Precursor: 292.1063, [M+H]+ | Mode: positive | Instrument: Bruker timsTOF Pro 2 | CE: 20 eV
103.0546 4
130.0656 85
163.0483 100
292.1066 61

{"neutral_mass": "291.0983", "formula": "C15H12F3N3", "fragments": "163.0483 C6H6F3N2+; 130.0656 C9H8N+; 103.0546 C8H7+", "smiles": "CC(Nc1ccc(C(F)(F)F)cn1)c1ccc(C#N)cc1"}
